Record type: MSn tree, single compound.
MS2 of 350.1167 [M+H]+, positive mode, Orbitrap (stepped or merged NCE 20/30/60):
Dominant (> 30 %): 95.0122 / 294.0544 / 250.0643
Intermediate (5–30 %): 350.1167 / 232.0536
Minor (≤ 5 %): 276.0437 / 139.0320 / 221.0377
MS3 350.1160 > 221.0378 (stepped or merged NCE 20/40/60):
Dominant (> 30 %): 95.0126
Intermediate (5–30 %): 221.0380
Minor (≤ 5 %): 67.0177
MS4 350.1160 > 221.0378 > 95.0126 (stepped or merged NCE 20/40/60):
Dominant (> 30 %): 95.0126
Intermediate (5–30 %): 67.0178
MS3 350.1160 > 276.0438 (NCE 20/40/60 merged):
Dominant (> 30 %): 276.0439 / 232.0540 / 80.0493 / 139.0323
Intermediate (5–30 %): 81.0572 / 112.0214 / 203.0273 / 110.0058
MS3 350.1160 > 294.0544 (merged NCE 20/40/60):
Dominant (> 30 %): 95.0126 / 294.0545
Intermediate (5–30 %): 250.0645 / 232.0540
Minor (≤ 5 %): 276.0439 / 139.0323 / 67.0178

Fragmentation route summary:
C16H20N3O4S+ -(C6H11NO2)-> C10H9N2O2S+ -(C5H6N2S)-> C5H3O2+
C16H20N3O4S+ -(C4H10O)-> C12H10N3O3S+
C16H20N3O4S+ -(C4H8)-> C12H12N3O4S+
{"formula": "C16H19N3O4S", "smiles": "CC(C)(C)OC(=O)N1CCc2nc(NC(=O)c3ccoc3)sc2C1"}
